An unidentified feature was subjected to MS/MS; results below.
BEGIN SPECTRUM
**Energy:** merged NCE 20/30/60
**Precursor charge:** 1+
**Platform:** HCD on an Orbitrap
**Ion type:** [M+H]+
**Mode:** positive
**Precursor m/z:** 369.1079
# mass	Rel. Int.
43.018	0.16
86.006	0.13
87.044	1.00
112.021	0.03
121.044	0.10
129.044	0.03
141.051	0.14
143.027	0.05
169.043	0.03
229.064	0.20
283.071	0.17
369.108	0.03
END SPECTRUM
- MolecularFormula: C17H18F2N2O3S
- Inferred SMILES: CC(c1cc(F)ccc1F)N(C)C(=O)c1cnc(C2(C)OCCO2)s1
